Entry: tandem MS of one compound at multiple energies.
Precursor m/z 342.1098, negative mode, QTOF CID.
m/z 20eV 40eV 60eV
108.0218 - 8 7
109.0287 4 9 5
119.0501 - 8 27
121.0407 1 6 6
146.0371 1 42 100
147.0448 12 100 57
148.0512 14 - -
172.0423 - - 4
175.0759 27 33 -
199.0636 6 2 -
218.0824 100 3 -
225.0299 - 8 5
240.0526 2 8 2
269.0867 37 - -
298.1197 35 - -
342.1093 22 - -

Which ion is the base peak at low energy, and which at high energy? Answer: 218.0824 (C12H12NO3-) and 146.0371 (C7H4N3O-), respectively.
Question: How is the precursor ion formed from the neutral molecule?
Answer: [M-H]-
Question: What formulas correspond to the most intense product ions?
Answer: 298.1197 C16H16N3O3-; 218.0824 C12H12NO3-; 175.0759 C11H11O2-; 148.0512 C7H6N3O-; 147.0448 C9H7O2-; 146.0371 C7H4N3O-; 119.0501 C8H7O-
Question: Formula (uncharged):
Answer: C17H17N3O5
Question: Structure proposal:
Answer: CCOc1cccc2c1OCC(C(=O)Nc1ccn(CC(=O)O)n1)=C2
